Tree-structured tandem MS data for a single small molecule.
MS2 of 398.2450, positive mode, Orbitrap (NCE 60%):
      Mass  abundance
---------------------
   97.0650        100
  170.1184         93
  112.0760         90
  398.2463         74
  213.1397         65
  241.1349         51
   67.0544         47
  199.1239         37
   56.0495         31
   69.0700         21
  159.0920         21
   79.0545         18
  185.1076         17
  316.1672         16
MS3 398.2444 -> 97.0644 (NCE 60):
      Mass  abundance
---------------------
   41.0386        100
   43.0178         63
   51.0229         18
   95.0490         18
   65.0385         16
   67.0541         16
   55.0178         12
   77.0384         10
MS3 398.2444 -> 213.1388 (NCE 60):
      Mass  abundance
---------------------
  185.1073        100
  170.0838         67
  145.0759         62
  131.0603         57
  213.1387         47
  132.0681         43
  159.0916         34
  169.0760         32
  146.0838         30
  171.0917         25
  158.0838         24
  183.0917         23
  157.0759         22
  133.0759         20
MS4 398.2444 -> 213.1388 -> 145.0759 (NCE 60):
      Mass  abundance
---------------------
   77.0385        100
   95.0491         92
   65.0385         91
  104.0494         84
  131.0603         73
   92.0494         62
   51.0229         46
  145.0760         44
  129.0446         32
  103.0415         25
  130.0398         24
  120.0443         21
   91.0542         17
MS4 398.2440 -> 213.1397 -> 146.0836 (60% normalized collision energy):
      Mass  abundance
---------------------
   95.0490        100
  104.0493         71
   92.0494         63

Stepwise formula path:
C23H32N3O3+ -(C17H23N3O2)-> C6H9O+
C23H32N3O3+ -(C9H15NO3)-> C14H17N2+ -(C5H8)-> C9H9N2+
C23H32N3O3+ -(C9H15NO3)-> C14H17N2+ -(C5H7)-> C9H10N2+
Identify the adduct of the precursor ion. [M+H]+. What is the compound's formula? C23H31N3O3. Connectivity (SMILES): O=C(Cn1c(C2CCCCC2)nc2ccccc21)N1CCOC2(CCOCC2)C1.
